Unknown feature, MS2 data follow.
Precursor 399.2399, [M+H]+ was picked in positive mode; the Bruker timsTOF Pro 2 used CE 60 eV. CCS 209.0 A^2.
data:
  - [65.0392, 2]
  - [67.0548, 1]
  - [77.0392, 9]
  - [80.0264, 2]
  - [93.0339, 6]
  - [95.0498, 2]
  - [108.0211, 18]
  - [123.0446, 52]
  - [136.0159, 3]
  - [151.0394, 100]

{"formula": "C22H30N4O3", "smiles": "CCc1nc(C2CCN(C(=O)c3ccc(OC4CCCC4)c(OC)c3)CC2)n[nH]1"}
